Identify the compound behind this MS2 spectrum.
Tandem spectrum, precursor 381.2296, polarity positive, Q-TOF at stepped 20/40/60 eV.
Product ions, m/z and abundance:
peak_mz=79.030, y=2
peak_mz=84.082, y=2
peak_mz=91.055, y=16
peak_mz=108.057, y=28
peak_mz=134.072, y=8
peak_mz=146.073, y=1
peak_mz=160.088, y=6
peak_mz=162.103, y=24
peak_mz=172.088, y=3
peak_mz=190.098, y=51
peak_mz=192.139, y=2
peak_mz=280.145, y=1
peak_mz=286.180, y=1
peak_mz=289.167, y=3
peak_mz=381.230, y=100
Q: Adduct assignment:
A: [M+H]+
Q: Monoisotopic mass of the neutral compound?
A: 380.2212
Q: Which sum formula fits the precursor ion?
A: C22H29N4O2+
Q: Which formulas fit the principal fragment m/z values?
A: 289.167 C15H21N4O2+, 190.098 C10H12N3O+, 172.088 C10H10N3+, 162.103 C9H12N3+, 160.088 C9H10N3+, 134.072 C7H8N3+, 108.057 C5H6N3+, 91.055 C7H7+
Q: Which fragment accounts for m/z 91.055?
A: C7H7+
Q: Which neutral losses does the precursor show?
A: C7H8 (toluene) to 289.167
Q: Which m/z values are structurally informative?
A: 91.055 = benzyl/tropylium
Q: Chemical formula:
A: C22H28N4O2
Q: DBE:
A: 11
Q: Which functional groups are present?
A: amide; aniline nitrogen; benzene ring; piperidine
Q: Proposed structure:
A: C1CN(c2cnccn2)CCC1C(=O)N1CCC(OCc2ccccc2)CC1
